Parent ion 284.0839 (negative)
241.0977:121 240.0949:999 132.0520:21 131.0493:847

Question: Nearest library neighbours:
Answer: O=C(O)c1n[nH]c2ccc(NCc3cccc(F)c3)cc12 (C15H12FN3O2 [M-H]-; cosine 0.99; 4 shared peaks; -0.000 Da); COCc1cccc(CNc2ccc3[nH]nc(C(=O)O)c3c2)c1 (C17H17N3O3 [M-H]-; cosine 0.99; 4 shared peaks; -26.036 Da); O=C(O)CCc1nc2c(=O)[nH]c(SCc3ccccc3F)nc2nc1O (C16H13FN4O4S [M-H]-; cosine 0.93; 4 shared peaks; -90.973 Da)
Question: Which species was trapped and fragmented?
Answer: [M-H]-
Question: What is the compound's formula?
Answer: C15H12FN3O2
Question: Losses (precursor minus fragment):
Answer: CO2 (carbon dioxide) to 240.0949
Question: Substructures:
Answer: carboxylic acid, aniline nitrogen, benzene ring, pyrazole, aryl fluoride
Question: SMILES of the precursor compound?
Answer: O=C(O)c1n[nH]c2ccc(NCc3ccc(F)cc3)cc12
Question: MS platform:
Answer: Bruker timsTOF Pro 2
Question: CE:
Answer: 20 eV
Question: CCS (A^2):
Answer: 168.1
